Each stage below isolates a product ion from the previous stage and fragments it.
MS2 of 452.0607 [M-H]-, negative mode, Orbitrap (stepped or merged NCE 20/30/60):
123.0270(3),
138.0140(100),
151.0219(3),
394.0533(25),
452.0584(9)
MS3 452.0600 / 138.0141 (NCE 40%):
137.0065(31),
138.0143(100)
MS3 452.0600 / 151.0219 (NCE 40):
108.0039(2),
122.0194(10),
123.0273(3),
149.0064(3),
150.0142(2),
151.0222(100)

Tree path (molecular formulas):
C21H17F3NO3S2-, minus C14H11F3NO2S gives C7H6OS-
C21H17F3NO3S2-, minus C13H10F3NO2S gives C8H7OS-
Question: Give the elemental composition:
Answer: C21H18F3NO3S2
Question: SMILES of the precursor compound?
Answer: Cc1cc(SCc2sc(-c3ccc(C(F)(F)F)cc3)nc2C)ccc1OCC(=O)O
